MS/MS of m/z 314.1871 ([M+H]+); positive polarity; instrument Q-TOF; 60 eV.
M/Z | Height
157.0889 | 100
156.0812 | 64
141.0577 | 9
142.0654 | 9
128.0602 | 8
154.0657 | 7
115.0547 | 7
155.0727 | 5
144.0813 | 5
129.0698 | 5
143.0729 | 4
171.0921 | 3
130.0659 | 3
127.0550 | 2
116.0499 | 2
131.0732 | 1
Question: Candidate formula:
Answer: C18H23N3O2
Question: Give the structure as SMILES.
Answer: Cc1ccc2cc(CNCC3(C(N)=O)CCOCC3)ccc2n1
Question: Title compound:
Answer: 4-({[(2-methylquinolin-6-yl)methyl]amino}methyl)oxane-4-carboxamide
